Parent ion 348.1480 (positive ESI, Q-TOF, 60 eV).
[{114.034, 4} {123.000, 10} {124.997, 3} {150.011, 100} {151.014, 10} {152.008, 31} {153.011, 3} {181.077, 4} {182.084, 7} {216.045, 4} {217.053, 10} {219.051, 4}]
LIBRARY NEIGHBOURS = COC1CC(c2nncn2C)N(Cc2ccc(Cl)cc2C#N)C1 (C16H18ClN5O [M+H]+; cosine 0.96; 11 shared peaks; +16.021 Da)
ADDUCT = [M+H]+
NEUTRAL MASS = 347.1401
FORMULA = C18H22ClN3O2
NAME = 5-chloro-2-{[(2S,4S)-4-methoxy-2-(pyrrolidine-1-carbonyl)pyrrolidin-1-yl]methyl}benzonitrile
SMILES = COC1CC(C(=O)N2CCCC2)N(Cc2ccc(Cl)cc2C#N)C1
